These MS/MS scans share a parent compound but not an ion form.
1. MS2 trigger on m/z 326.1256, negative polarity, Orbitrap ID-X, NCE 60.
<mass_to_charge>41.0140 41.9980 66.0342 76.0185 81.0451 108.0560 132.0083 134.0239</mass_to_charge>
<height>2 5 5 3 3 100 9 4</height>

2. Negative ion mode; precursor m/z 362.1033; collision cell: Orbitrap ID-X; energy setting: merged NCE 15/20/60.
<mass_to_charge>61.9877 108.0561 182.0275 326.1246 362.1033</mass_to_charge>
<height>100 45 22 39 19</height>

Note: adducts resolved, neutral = 327.1329 from 326.1256 as [M-H]-, 327.1339 from 362.1033 as [M+Cl]-.
1. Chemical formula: C16H17N5O3
2. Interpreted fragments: from the [M+Cl]- precursor, 326.1246 C16H16N5O3-, 108.0561 C5H6N3-
3. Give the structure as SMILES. O=C(Nc1ccc2c(c1)OCO2)N1CC(n2cc(C3CC3)nn2)C1
